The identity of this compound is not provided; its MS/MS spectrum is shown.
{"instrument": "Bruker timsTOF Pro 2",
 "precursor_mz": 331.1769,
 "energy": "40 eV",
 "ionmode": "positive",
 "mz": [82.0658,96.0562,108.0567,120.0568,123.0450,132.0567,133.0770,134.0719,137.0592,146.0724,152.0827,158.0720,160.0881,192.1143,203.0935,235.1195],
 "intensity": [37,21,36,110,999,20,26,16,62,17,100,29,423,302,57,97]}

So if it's [M+H]+, the molecule itself is 331.1769 - 1.0073 = 330.1696 Da.
A 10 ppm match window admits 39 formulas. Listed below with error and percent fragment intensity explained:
C17H22N4O3 +1.3 ppm, 100%
C15H27N2O4P -3.7 ppm, 100%
C16H27ClN2O3 -4.2 ppm, 100%
C10H19FN10O2 +6.0 ppm, 100%
Fragment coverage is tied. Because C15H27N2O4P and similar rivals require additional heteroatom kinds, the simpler C17H22N4O3 is chosen (+1.3 ppm; RDBE 9).
What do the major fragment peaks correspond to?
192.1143 C10H14N3O+, loss of C7H9NO2
160.0881 C9H10N3+, loss of C8H13NO3
152.0827 C7H10N3O+, loss of C10H13NO2
123.0450 C7H7O2+, loss of C10H16N4O
120.0568 C6H6N3+, loss of C11H17NO3
We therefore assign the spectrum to C1(CNC(=O)c2oc(C)cc2C)CC(OC)CN1c1ccncn1, a compound of formula C17H22N4O3.
